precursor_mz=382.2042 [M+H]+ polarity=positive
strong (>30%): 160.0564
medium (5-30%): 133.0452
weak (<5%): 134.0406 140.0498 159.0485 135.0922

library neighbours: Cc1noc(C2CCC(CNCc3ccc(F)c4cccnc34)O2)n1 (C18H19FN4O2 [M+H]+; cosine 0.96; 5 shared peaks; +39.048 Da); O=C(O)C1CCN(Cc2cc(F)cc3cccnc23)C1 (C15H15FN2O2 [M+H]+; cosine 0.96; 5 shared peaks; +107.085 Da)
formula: C21H24FN5O
smiles: Cc1c(C2C(CNCc3ccc(F)c4cccnc34)CC(=O)N2C)cnn1C
instrument: Bruker timsTOF Pro 2
collision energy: 60 eV
ccs: 191.2
